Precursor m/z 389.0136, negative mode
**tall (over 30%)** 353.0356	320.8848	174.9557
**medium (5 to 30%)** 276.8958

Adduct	[M+Cl]-
Candidate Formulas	C15H15ClN2O4S (+0.3 ppm), C12H10N4O9 (-1.6 ppm), C16H7F5N2O2 (+4.0 ppm); 77 CHNOPSFCl formulas within 5 ppm
Formula	C15H15ClN2O4S
Neutral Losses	ClH (hydrogen chloride) to 353.0356
Name	Xipamide
Smiles	Cc1cccc(C)c1NC(=O)c1cc(S(N)(=O)=O)c(Cl)cc1O
Instrument	Orbitrap ID-X
Collision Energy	NCE 15%
